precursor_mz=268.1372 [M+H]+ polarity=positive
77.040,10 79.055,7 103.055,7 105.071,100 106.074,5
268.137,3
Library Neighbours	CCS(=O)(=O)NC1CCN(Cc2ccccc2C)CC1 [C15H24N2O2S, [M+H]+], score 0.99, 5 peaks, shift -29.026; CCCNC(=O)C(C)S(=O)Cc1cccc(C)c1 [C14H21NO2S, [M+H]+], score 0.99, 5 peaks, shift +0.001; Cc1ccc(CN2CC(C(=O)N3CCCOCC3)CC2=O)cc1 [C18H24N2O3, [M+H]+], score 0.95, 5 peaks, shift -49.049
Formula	C14H21NO2S
Fragments	105.071 C8H9+, 103.055 C8H7+, 79.055 C6H7+, 77.040 C6H5+
Rdbe	5
Smiles	CCN(Cc1ccccc1C)C1CCS(=O)(=O)C1
Instrument	Bruker timsTOF Pro 2
Collision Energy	20/40/60 eV combined
Ccs	158.3
